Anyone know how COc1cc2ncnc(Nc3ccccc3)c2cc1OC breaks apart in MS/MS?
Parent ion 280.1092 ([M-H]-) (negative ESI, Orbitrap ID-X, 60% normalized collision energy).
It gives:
167.0611  8.5 / 194.0719  17.5 / 204.0563  5.5 C13H6N3- / 221.0590  8.4 C13H7N3O- / 222.0668  100.0 C13H8N3O- / 234.0667  9.8 C14H8N3O- / 236.0824  7.4 C14H10N3O- / 250.0617  12.7 C14H8N3O2-
